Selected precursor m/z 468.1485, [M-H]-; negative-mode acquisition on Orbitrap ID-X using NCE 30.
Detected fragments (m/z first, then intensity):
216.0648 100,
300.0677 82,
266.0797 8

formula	C25H27NO6S
class	Phenylquinolines
smiles	COC(=O)C1=C(C)NC2=C(C(=O)CC(c3cccs3)C2)C1c1ccc(OC)c(OC)c1OC
